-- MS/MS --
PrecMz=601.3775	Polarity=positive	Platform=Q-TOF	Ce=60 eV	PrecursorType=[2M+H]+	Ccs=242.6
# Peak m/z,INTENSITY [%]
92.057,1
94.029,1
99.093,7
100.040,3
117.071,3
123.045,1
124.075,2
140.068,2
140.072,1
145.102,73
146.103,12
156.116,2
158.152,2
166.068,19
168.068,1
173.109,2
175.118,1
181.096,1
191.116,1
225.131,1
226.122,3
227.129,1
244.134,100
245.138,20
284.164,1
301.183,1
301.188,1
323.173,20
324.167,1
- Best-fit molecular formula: C18H24N2O2
- Which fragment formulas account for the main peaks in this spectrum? 244.134 C15H18NO2+, 145.102 C11H13+, 99.093 C5H11N2+
- 2D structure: CC1(C)NC(=O)CC1C(=O)N1CCCC1(C)c1ccccc1
